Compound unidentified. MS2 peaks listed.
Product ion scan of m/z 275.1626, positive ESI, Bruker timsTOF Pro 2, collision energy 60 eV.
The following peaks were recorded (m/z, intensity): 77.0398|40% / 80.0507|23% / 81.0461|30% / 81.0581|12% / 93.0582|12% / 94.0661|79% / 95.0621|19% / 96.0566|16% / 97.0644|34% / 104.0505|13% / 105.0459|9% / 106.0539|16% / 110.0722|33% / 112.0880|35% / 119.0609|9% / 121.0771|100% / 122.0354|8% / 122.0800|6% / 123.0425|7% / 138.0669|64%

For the [M+H]+ case the neutral comes to 275.1626 - 1.0073 = 274.1553 Da.
10 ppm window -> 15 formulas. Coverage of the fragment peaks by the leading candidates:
C10H19FN6O2 -0.1 ppm, 91%
C11H23N4O2P -2.0 ppm, 91%
C12H23ClN4O -2.6 ppm, 52%
C13H18N6O +4.1 ppm, 99%
C10H22N6OS -8.2 ppm, 91%
We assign C13H18N6O, which fits the MS/MS peaks best (+4.1 ppm; RDBE = 8).
Can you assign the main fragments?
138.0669 C6H8N3O+, loss of C7H11N3
121.0771 C7H9N2+, loss of C6H10N4O
112.0880 C5H10N3+, loss of C8H9N3O
110.0722 C5H8N3+, loss of C8H11N3O
94.0661 C6H8N+, loss of C7H11N5O
81.0461 C4H5N2+, loss of C9H14N4O
80.0507 C5H6N+, loss of C8H13N5O
Here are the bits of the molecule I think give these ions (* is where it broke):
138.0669 *C(=O)Nc1cc(C)n(C)n1
121.0771 *C1CCc2[nH]ncc2C1
112.0880 *Nc1cc(C)n(C)n1
110.0722 *Nc1cc(C)n(C)n1
All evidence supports C13H18N6O with the connectivity Cc1cc(NC(=O)NC2CCc3[nH]ncc3C2)nn1C.
